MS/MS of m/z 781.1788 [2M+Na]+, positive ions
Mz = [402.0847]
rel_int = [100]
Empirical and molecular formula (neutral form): C18H13F4N3O2. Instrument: Bruker timsTOF Pro 2. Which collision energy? 20 eV. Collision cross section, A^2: 253.5.
